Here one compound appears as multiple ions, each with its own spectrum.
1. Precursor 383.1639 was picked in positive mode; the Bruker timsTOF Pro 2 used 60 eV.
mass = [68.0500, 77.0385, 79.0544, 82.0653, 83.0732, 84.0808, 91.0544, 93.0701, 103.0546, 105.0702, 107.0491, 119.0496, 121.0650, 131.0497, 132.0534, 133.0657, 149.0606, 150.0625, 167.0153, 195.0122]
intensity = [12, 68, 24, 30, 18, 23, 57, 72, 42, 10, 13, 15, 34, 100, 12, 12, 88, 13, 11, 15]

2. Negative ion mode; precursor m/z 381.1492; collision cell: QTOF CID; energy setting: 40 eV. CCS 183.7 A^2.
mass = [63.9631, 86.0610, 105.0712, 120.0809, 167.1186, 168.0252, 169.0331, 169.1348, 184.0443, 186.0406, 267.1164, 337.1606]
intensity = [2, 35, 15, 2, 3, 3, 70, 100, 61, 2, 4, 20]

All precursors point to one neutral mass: 382.1566 from 383.1639 as [M+H]+, 382.1565 from 381.1492 as [M-H]-.
formula: C18H26N2O5S
fragments: from the [M+H]+ precursor, 149.0606 C9H9O2+; 131.0497 C9H7O+; 93.0701 C7H9+; 91.0544 C7H7+; 77.0385 C6H5+
smiles: Cc1ccc(S(=O)(=O)N2CCCC(NC(=O)C(C)C)C2)c(C)c1C(=O)O
